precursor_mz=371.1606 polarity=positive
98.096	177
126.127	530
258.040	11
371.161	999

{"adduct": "[M+H]+", "formula": "C21H26N2S2", "fragments": "126.127 C8H16N+, 98.096 C6H12N+", "class": "Benzothiazines / Phenothiazines", "smiles": "C1CCCC(CCN2c3ccccc3Sc3ccc(SC)cc32)N1C", "instrument": "Orbitrap ID-X", "collision_energy": "20% (normalized)"}
